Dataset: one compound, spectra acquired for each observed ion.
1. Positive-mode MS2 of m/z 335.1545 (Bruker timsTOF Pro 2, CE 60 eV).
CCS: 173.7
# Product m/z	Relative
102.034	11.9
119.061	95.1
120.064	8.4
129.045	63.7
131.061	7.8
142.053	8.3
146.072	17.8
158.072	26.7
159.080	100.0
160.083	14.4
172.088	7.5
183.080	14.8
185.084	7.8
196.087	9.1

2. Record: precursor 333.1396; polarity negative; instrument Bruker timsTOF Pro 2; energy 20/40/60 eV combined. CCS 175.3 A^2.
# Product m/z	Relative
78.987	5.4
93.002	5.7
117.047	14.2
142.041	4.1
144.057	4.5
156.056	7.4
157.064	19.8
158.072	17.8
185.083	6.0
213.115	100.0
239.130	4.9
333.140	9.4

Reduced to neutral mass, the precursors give 334.1472 from 335.1545 as [M+H]+; 334.1469 from 333.1396 as [M-H]-.
1. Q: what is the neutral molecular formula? C16H22N4O2S
2. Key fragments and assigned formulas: from the [M+H]+ precursor, 196.087 C12H10N3+; 158.072 C9H8N3+; 146.072 C8H8N3+; 142.053 C9H6N2+; 129.045 C8H5N2+
3. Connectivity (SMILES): CC(CS(C)(=O)=O)N(Cc1nc(N)c2ccccc2n1)C1CC1
